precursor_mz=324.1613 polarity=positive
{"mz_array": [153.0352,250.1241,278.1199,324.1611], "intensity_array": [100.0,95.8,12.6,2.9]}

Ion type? [M+H]+. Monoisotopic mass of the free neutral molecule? 323.1533. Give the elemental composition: C17H22FNO4. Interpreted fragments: 278.1199 C15H17FNO3+, 250.1241 C14H17FNO2+, 153.0352 C8H6FO2+. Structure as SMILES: N(C(=O)c1ccc(OC)c(F)c1)C1(C(=O)OCC)CCCCC1. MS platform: Bruker timsTOF Pro 2. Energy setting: 20 eV. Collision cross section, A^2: 193.4.
